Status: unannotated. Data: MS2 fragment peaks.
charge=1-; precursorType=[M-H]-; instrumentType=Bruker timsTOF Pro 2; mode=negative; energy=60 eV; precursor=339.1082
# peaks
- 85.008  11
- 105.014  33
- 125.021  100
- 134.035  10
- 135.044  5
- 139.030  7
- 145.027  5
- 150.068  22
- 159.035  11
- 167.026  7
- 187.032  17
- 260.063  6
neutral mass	340.1147
formula	C15H15F3N4O2
rdbe	9
groups	amide, benzene ring, pyrazole, aryl fluoride
smiles	CC(C)c1n[nH]c(C(N)=O)c1NC(=O)c1cccc(C(F)F)c1F
